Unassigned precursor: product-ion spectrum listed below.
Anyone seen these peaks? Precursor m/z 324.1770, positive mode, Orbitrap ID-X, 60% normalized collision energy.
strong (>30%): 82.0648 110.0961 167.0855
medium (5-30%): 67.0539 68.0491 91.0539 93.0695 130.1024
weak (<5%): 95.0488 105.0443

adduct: [M+H]+
formula: C21H22FNO
smiles: O=C(Cc1ccc(-c2ccccc2)cc1)N1C2CCC1CC(F)C2
